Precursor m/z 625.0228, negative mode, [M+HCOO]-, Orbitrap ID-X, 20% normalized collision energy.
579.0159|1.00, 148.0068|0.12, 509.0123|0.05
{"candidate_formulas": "C20H15ClFN8O6PS (+0.1 ppm), C23H18Cl2F4N2O5S (-0.6 ppm), C16H19F6O12PS (+1.2 ppm), C20H18F2N2O12S2 (-4.0 ppm); 488 CHNOPSFCl formulas within 5 ppm", "formula": "C23H18Cl2F4N2O5S", "fragments": "579.0159 C23H17Cl2F4N2O5S-", "neutral_losses": "CH2O2 (formic acid from the adduct) to 579.0159", "rdbe": "13", "smiles": "CS(=O)(=O)CC(=O)N1CC2(C1)OCc1cc(C3=NOC(c4cc(Cl)c(F)c(Cl)c4)(C(F)(F)F)C3)ccc12", "name": "Sarolaner"}
